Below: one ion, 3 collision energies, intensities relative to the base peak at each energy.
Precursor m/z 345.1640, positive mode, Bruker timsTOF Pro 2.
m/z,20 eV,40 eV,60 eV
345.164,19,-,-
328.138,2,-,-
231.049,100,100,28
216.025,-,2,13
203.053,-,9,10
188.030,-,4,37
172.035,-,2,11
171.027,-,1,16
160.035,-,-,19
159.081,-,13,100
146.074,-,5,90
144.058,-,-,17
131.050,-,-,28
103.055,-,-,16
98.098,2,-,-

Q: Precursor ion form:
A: [M+H]+
Q: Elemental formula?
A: C19H24N2O2S
Q: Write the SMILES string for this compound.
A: COc1ccc(-c2cc(C(=O)N3CCC(N)CC3C)sc2C)cc1
